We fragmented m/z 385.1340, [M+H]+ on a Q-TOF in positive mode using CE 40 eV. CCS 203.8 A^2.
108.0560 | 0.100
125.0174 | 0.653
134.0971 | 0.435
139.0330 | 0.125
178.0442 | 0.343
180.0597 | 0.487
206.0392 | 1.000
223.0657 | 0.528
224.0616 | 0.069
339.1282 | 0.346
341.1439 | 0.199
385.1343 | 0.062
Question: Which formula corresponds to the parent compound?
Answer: C19H20N4O3S
Question: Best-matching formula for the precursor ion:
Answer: C19H21N4O3S+
Question: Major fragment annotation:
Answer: 341.1439 C18H21N4OS+, 339.1282 C18H19N4OS+, 223.0657 C9H11N4OS+, 206.0392 C9H8N3OS+, 180.0597 C8H10N3S+, 178.0442 C8H8N3S+, 134.0971 C9H12N+, 125.0174 C5H5N2S+
Question: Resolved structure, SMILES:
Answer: Cc1cc(C)cc(C(NC(=O)c2sc(-c3cnn(C)c3)nc2C)C(=O)O)c1
